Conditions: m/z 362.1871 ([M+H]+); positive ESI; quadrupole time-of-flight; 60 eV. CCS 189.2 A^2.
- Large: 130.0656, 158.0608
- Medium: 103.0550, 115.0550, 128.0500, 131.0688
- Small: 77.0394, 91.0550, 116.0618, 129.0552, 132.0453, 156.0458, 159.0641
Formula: C22H23N3O2
Smiles: O=C(Cc1ccccc1)N1CCN(Cc2cc3ccccc3[nH]c2=O)CC1
